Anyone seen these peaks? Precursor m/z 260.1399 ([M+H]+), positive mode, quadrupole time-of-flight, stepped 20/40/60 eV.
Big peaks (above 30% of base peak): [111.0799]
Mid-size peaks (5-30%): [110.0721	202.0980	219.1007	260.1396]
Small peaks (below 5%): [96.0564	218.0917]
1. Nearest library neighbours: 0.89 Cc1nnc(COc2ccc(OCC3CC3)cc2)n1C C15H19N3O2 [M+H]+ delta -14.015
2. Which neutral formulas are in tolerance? C14H17N3O2 (+2.1 ppm), C9H18ClN7 (+5.4 ppm), C7H14FN9O (+8.1 ppm); 12 CHNOPSFCl formulas within 10 ppm
3. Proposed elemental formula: C14H17N3O2
4. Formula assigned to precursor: C14H18N3O2+
5. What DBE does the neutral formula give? 8
6. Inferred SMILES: C=CCOc1ccc(OCc2nnc(C)n2C)cc1
